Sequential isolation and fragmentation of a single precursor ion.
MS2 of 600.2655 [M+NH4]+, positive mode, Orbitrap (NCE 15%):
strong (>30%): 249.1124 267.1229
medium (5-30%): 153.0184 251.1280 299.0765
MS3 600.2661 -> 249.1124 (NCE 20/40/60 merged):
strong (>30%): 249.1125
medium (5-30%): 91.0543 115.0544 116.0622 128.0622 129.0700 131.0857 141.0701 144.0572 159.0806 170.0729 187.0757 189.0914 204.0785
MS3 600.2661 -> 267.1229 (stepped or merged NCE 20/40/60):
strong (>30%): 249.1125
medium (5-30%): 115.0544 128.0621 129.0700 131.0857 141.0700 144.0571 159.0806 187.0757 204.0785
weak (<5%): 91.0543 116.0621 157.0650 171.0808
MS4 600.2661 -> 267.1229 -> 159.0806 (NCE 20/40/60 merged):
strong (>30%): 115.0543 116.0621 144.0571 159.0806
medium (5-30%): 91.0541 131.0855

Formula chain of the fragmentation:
C28H42NO13+ -(C14H25NO9)-> C14H17O4+
C28H42NO13+ -(C14H23NO8)-> C14H19O5+ -(C3H8O4)-> C11H11O+
1. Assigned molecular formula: C28H38O13
2. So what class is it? Lignans, neolignans and related compounds > Lignan glycosides
3. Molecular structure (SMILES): COc1cc(C2c3c(cc(OC)c(O)c3OC)CC(CO)C2COC2OC(CO)C(O)C(O)C2O)cc(OC)c1O
4. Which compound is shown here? (-)-Lyoniresinol 9'-O-glucoside
5. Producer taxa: Acanthus ilicifolius, Cordiera sessilis and 3 more
